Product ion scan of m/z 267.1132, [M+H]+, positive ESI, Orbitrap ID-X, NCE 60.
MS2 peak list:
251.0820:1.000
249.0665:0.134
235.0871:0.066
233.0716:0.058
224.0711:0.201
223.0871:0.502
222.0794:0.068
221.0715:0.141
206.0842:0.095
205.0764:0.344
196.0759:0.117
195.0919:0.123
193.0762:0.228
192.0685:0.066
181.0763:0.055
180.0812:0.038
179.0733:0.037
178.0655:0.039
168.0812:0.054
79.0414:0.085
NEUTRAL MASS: 266.1055
FORMULA: C16H14N2O2
FRAGMENTS: 251.0820 C15H11N2O2+; 224.0711 C14H10NO2+; 223.0871 C14H11N2O+; 205.0764 C14H9N2+; 193.0762 C13H9N2+
RDBE: 11
CLASS: Benzene and substituted derivatives
SMILES: COc1ccc(C=C(C#N)c2cccnc2)cc1OC
